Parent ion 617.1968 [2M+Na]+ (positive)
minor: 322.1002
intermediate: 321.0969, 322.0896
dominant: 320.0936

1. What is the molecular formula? C14H19NO4S
2. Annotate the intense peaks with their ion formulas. 320.0936 C14H19NNaO4S+
3. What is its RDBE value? 6
4. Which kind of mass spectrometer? Bruker timsTOF Pro 2
5. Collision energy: 40 eV
6. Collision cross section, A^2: 238.6
